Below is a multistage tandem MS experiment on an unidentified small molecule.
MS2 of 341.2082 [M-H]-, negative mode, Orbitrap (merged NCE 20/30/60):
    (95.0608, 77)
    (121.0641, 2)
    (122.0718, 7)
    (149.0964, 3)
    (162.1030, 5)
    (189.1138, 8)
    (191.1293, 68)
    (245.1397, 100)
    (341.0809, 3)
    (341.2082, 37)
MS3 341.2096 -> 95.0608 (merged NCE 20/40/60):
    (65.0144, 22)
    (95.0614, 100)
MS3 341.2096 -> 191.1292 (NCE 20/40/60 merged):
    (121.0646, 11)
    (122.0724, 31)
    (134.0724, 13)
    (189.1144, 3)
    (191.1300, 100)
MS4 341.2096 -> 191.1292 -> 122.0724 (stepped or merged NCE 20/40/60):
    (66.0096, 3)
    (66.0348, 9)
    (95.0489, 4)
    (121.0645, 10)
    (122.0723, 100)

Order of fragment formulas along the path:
C18H25N6O- -(C13H18N4O)-> C5H7N2-
C18H25N6O- -(C8H10N2O)-> C10H15N4- -(C4H7N)-> C6H8N3-
Q: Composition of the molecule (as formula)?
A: C18H26N6O
Q: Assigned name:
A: 1-[3-(5-CYCLOPROPYL-4H-1,2,4-TRIAZOL-3-YL)PIPERIDIN-1-YL]-3-(3,5-DIMETHYL-1H-PYRAZOL-1-YL)PROPAN-1-ONE
Q: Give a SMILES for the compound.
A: Cc1cc(C)n(CCC(=O)N2CCCC(c3n[nH]c(C4CC4)n3)C2)n1
